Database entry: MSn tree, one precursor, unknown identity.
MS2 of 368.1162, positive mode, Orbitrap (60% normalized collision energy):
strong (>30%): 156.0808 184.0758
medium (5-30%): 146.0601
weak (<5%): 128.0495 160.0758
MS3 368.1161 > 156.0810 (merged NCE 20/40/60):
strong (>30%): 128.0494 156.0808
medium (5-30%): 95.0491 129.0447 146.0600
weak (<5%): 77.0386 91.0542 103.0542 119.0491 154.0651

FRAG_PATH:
C20H19ClN3O2+ -(C9H9ClN2O2)-> C11H10N+
{"adduct": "[M+H]+", "formula": "C20H18ClN3O2", "smiles": "O=C(CCc1ccc2ccccc2n1)NCC(=O)Nc1ccc(Cl)cc1"}
